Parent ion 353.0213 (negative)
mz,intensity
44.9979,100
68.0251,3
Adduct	[M+HCOO]-
Neutral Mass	308.0232
Formula	C13H10Cl2N4O
Precursor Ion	C14H11Cl2N4O3-
Smiles	Clc1ccc(Cl)c(-c2ccc(CNn3cnnc3)o2)c1
Instrument	Orbitrap ID-X
Collision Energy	15% (normalized)
